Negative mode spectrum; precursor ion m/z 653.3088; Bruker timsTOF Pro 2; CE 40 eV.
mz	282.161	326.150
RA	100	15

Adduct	[2M-H]-
Formula	C18H21N3O3
Smiles	CC(C(=O)O)c1cccc(NC(=O)c2ccnn2C2CCCC2)c1
Name	2-[3-(1-cyclopentyl-1H-pyrazole-5-amido)phenyl]propanoic acid
